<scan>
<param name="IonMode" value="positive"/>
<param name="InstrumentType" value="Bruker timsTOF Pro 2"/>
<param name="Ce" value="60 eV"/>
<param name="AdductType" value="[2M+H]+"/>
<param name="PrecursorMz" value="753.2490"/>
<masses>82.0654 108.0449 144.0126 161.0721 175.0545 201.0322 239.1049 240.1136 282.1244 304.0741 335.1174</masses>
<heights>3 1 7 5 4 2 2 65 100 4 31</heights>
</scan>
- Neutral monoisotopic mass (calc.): 376.1205
- Empirical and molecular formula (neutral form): C17H20N4O4S
- Interpreted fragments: 335.1174 C15H19N4O3S+; 282.1244 C16H16N3O2+; 240.1136 C14H14N3O+
- 2D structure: CNS(=O)(=O)c1cc(C(=O)Nc2ccc3c(c2)CCN3C(C)=O)n(C)c1
- Compound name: N-(1-acetyl-2,3-dihydro-1H-indol-5-yl)-1-methyl-4-(methylsulfamoyl)-1H-pyrrole-2-carboxamide
